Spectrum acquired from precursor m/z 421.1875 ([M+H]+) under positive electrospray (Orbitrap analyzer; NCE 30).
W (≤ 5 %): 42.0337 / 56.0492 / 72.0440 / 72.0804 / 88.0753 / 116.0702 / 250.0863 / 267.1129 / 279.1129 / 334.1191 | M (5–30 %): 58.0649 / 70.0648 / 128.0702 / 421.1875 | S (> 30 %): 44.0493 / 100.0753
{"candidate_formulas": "C16H29F4N2O4P (+0.3 ppm), C23H24N4O4 (+1.1 ppm), C15H34ClFN4O2S2 (+1.5 ppm), C15H34ClN2O7P (+2.4 ppm), C14H29N8O3PS (-4.5 ppm); 73 CHNOPSFCl formulas within 5 ppm", "formula": "C23H24N4O4", "fragments": "100.0753 C5H10NO+, 58.0649 C3H8N+, 44.0493 C2H6N+", "smiles": "c1cc(CC(C#N)NC(=O)C2CNCCCO2)ccc1-c1ccc2oc(=O)n(C)c2c1", "name": "brensocatib"}
